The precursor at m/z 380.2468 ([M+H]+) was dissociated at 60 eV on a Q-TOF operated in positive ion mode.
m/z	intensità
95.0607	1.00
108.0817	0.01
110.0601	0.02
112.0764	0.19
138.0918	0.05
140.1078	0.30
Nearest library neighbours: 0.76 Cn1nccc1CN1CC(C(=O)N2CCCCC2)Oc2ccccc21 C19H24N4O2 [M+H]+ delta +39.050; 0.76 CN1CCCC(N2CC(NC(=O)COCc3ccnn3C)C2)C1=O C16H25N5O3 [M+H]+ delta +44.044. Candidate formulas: C19H30FN5O2 (+3.1 ppm), C14H28F3N9 (-6.5 ppm), C16H31F6N3 (-7.1 ppm), C18H38ClN3OS (-7.6 ppm), C21H33NO5 (+9.6 ppm); 27 CHNOPSFCl formulas within 10 ppm. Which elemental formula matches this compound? C19H30FN5O2. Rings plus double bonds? 7. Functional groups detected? amide, tertiary amine, morpholine, pyrrolidine, pyrazole. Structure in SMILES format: Cn1cc(CN2CC(F)CC2CNC(=O)C2(N3CCOCC3)CCC2)cn1.
